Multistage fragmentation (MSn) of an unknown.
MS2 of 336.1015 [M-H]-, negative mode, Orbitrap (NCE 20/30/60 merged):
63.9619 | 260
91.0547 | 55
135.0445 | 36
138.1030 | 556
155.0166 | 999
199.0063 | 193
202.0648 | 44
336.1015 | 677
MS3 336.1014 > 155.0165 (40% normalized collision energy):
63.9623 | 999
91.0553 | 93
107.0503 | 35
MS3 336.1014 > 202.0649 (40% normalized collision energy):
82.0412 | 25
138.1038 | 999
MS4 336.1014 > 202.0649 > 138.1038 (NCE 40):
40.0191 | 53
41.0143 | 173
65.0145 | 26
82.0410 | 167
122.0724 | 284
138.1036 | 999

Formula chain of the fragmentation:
C15H18N3O4S- -(C8H11N3O2)-> C7H7O2S-
C15H18N3O4S- -(C8H6O2)-> C7H12N3O2S- -(O2S)-> C7H12N3-
FORMULA: C15H19N3O4S
SMILES: Cc1ccc(S(=O)(=O)Nc2cc(C(C)(C)C)[nH]n2)cc1C(=O)O
